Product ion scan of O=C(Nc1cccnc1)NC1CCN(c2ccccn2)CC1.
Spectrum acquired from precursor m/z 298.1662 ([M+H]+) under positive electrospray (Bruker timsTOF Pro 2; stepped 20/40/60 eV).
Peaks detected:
<pre>
MZ = 93.0448, h = 11
MZ = 107.0607, h = 32
MZ = 121.0403, h = 100
MZ = 131.0601, h = 4
MZ = 132.0811, h = 4
MZ = 146.0853, h = 6
MZ = 161.1085, h = 30
MZ = 178.1359, h = 34
</pre>
Ion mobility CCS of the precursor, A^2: 241.7
